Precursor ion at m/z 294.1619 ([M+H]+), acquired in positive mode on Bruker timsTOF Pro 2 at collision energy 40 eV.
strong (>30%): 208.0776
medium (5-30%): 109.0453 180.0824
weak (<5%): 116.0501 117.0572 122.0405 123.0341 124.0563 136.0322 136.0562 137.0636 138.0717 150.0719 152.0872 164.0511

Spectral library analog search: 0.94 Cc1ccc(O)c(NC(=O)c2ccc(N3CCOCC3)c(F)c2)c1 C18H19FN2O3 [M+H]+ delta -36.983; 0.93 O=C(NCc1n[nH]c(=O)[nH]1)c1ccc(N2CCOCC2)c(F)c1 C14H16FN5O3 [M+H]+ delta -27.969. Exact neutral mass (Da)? 293.1540. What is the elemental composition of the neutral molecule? C15H20FN3O2. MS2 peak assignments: 208.0776 C11H11FNO2+; 180.0824 C10H11FNO+; 109.0453 C7H6F+. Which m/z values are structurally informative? 109.0453 = fluorobenzyl. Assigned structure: O=C(c1ccc(N2CCOCC2)c(F)c1)N1CCNCC1. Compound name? 4-[2-fluoro-4-(piperazine-1-carbonyl)phenyl]morpholine.
